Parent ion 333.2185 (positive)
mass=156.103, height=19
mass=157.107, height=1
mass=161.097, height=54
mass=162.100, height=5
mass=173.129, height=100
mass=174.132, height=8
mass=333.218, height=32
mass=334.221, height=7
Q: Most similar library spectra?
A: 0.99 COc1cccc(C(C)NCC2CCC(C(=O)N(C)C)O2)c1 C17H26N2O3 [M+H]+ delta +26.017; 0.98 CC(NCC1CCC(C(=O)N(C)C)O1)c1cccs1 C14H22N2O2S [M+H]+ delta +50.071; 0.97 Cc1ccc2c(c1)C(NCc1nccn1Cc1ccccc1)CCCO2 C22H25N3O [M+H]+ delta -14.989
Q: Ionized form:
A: [M+H]+
Q: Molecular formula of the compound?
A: C19H28N2O3
Q: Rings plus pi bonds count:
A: 7
Q: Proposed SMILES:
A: c12c(OC)cccc1C(NCC1CCC(C(=O)N(C)C)O1)CCC2
Q: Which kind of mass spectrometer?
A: Bruker timsTOF Pro 2
Q: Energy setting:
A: 20 eV
Q: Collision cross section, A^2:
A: 180.8
